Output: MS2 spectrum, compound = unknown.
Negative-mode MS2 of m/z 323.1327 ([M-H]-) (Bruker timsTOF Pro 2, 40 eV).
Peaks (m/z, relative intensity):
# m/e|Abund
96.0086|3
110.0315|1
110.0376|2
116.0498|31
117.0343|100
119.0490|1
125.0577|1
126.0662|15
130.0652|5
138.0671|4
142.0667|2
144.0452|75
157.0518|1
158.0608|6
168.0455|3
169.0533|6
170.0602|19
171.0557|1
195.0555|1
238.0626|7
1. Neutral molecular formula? C15H18F2N4O2
2. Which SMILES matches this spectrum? CN(C)c1noc(CCC(=O)NC(c2ccccc2)C(F)F)n1
3. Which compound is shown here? N-(2,2-difluoro-1-phenylethyl)-3-[3-(dimethylamino)-1,2,4-oxadiazol-5-yl]propanamide
